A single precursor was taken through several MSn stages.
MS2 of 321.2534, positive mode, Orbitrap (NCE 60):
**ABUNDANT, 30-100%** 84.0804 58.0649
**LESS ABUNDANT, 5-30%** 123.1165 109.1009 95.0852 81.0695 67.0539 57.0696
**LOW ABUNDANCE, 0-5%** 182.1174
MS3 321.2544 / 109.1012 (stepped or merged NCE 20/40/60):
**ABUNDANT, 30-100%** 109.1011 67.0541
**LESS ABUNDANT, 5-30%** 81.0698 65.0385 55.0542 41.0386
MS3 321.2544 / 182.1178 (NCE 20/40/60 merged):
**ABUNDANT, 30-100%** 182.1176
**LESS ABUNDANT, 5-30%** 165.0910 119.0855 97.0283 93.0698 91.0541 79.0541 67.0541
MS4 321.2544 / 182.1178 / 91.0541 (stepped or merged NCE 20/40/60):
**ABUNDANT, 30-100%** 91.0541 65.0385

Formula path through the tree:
C19H33N2O2+, minus C11H20N2O2 gives C8H13+
C19H33N2O2+, minus C9H17N gives C10H16NO2+, minus C3H9NO2 gives C7H7+
{"adduct": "[M+H]+", "formula": "C19H32N2O2", "smiles": "CC1(C)CC(NC(=O)C2CC3CCCC(C2)C3=O)CC(C)(C)N1", "name": "9-oxo-N-(2,2,6,6-tetramethyl-4-piperidinyl)bicyclo[3.3.1]nonane-3-carboxamide"}
